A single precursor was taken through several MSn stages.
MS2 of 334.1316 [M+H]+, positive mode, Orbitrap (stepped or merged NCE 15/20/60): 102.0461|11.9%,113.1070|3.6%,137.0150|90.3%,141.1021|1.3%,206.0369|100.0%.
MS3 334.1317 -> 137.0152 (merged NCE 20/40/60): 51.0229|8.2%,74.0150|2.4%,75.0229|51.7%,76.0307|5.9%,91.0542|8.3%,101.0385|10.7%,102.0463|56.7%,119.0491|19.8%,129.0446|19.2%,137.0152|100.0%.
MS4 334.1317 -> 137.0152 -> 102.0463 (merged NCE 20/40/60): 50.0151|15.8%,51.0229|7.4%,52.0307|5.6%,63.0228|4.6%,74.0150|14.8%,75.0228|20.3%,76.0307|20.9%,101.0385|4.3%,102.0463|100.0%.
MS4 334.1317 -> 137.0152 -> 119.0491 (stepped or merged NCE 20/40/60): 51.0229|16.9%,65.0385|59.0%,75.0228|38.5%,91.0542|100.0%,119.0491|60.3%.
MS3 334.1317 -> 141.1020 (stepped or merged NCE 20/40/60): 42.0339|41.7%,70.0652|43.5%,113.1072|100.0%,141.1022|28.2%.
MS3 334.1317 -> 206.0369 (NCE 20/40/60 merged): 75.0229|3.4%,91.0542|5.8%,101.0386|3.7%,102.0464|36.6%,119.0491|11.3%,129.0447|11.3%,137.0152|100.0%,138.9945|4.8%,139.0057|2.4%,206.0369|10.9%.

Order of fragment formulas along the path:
C17H21ClN3O2+ -(C10H8ClNO)-> C7H13N2O+
C17H21ClN3O2+ -(C6H12N2O)-> C11H9ClNO+
1. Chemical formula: C17H20ClN3O2
2. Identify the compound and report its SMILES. Cc1nc(CN2CC(=O)N(C)C(C)C2)oc1-c1ccc(Cl)cc1
